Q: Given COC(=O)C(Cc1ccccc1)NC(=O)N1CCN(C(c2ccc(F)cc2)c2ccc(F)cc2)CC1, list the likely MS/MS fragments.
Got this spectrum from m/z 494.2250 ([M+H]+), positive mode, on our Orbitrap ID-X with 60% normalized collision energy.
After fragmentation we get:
peak|m/z|Intensität|Zuordnung
1|183.0606|44|C13H8F+
2|201.0512|9|C13H7F2+
3|203.0668|100|C13H9F2+
